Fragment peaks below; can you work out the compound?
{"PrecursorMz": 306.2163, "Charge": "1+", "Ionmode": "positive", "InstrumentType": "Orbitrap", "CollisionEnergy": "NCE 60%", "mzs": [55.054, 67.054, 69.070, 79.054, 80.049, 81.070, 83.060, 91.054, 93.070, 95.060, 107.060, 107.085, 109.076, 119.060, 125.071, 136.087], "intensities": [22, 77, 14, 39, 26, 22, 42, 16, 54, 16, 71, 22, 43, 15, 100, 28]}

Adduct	[M+H]+
Neutral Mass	305.2103
Fragments	125.071 C6H9N2O+, 107.060 C6H7N2+, 67.054 C5H7+
Formula	C17H27N3O2
Rdbe	6
Smiles	Cn1nccc1C1(O)CN(C(=O)CCCC2CCCCC2)C1
